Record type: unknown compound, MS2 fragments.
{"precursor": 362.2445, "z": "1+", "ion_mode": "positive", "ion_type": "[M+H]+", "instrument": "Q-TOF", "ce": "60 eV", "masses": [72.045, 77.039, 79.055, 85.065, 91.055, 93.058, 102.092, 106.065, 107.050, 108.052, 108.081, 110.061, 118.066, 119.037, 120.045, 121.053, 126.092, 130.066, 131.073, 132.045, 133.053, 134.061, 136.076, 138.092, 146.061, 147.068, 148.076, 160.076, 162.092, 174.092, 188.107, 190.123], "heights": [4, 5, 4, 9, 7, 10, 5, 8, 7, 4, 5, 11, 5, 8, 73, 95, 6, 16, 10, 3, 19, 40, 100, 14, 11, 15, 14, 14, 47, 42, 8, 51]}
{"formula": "C20H31N3O3", "smiles": "COc1ccccc1N1CCC(NC(=O)CCNC(=O)CC(C)C)CC1"}
